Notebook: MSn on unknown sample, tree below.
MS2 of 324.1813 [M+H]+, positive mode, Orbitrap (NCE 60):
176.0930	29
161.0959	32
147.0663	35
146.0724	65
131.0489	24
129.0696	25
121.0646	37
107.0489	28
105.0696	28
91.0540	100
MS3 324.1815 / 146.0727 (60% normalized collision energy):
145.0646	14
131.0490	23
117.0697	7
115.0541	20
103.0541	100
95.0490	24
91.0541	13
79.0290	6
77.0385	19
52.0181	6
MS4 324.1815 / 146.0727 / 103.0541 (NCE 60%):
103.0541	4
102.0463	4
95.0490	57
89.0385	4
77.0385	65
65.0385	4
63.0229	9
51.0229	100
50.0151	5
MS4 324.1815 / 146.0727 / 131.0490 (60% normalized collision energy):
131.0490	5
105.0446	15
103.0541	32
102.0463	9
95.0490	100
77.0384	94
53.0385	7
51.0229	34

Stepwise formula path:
C18H22N5O+, minus C8H12N5 gives C10H10O+, minus C2H3O gives C8H7+
C18H22N5O+, minus C8H12N5 gives C10H10O+, minus CH3 gives C9H7O+
1. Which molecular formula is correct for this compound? C18H21N5O
2. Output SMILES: COc1cccc(C2CCCN2c2nc(C)nc3c2cnn3C)c1
